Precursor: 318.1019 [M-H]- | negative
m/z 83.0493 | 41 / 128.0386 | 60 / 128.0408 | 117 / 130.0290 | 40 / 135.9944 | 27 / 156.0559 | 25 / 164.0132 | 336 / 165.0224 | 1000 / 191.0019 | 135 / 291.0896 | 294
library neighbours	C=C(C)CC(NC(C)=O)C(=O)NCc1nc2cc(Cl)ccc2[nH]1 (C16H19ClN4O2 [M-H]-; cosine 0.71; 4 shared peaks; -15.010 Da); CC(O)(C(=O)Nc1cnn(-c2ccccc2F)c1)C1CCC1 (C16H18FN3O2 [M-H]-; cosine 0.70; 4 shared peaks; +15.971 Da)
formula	C16H18ClN3O2
fragments	291.0896 C15H16ClN2O2-, 83.0493 C5H7O-
smiles	CC1CC(C(=O)Nc2cnn(-c3ccccc3Cl)c2)CCO1
instrument	Bruker timsTOF Pro 2
collision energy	40 eV
ccs	180.6
